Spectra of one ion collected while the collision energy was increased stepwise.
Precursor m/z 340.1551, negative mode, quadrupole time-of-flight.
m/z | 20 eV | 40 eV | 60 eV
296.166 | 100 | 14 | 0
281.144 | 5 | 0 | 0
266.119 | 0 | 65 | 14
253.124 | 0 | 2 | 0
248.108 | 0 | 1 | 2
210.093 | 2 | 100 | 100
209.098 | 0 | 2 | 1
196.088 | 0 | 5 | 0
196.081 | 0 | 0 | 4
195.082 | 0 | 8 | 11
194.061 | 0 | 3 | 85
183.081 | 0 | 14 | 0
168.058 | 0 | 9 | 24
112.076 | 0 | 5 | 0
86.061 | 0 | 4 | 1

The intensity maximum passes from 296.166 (C19H22NO2-) at low energy to 210.093 (C14H12NO-) at high energy.
1. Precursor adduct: [M-H]-
2. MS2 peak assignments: 296.166 C19H22NO2-; 266.119 C17H16NO2-; 210.093 C14H12NO-; 195.082 C14H11O-; 183.081 C13H11O-; 168.058 C12H8O-
3. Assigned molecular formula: C20H23NO4
4. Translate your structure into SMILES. COc1ccccc1-c1ccc(C(C)NC(=O)C(C)(C)C(=O)O)cc1
